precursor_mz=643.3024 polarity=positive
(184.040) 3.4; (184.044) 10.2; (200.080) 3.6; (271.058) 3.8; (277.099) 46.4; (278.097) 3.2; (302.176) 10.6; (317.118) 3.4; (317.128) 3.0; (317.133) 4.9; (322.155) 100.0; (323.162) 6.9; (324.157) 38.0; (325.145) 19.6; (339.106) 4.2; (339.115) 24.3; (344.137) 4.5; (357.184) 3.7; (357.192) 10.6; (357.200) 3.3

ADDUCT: [2M+H]+
FORMULA: C19H19N3O2
SMILES: COc1ccc(-c2nn(-c3ccccc3)cc2C(=O)N(C)C)cc1
INSTRUMENT: Bruker timsTOF Pro 2
COLLISION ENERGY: stepped 20/40/60 eV
CCS: 250.2
